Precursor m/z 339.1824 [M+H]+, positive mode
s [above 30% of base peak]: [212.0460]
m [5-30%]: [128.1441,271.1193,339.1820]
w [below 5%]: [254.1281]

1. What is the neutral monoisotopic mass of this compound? 338.1743
2. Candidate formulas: C19H22N4O2 (+2.5 ppm), C15H27FO7 (+3.1 ppm), C15H28ClFN2O3 (-6.3 ppm); 38 CHNOPSFCl formulas within 10 ppm
3. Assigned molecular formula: C19H22N4O2
4. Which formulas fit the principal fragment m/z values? 271.1193 C14H15N4O2+, 212.0460 C11H6N3O2+, 128.1441 C8H18N+
5. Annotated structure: CC1CC1CN(C(=O)c1c[nH]n2c1nc(=O)c1ccccc12)C(C)C
6. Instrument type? Bruker timsTOF Pro 2
7. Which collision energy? 20 eV
8. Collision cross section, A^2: 180.7
